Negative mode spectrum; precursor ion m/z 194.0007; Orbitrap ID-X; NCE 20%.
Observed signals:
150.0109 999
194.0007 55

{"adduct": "[M-H]-", "candidate_formulas": "C7H2FN3O3 (-0.2 ppm), C4H7Cl2N5 (+0.6 ppm), C5H4F3N3S (+0.9 ppm), C8H6NO3P (-2.8 ppm), C9H6ClNO2 (-3.7 ppm)", "formula": "C9H6ClNO2", "fragments": "150.0109 C8H5ClN-", "rdbe": "7", "smiles": "O=C(O)c1cc2cc(Cl)ccc2[nH]1", "name": "5-Chloroindole-2-carboxylic acid"}
